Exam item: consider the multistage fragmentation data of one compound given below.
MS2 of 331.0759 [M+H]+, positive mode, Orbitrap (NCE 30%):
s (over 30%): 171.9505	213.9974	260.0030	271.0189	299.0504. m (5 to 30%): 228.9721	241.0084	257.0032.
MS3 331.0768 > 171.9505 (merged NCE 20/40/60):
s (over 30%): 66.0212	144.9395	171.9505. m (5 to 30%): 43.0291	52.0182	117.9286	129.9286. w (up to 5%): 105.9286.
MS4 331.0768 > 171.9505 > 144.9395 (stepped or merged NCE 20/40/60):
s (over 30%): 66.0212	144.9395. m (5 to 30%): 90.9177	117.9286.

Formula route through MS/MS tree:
C12H20BrN4O2+ -(C8H17NO2)-> C4H3BrN3+ -(CHN)-> C3H2BrN2+
{"formula": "C12H19BrN4O2", "smiles": "COCCCNC(=O)c1nc(NC(C)C)ncc1Br"}
